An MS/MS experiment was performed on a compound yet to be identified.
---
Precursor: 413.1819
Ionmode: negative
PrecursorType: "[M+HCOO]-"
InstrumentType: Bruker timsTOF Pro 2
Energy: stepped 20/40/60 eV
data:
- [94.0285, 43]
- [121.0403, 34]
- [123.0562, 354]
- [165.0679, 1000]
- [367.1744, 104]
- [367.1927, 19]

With [M+HCOO]- as the ion type, we get M = 413.1819 - 44.9982 = 368.1837.
Accurate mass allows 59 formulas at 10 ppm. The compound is C20H24N4O3 (-3.1 ppm, 11 rings plus double bonds).
Fragment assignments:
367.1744 C20H23N4O3-, loss of formic acid from the adduct (CH2O2)
165.0679 C8H9N2O2-, loss of C13H16N2O3
123.0562 C6H7N2O-, loss of C15H18N2O4
121.0403 C6H5N2O-, loss of C15H20N2O4
94.0285 C5H4NO-, loss of C16H21N3O4
Rough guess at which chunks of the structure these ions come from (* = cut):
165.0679 *Oc1ccnc(CNC(C)=O)c1
123.0562 *NCc1cc(O*)ccn1
121.0403 *NCc1cc(O*)ccn1
94.0285 *Oc1ccnc(*)c1
We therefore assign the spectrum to C1CN(C(C(N)=O)c2ccccc2)CC1Oc1ccnc(CNC(C)=O)c1, a compound of formula C20H24N4O3.
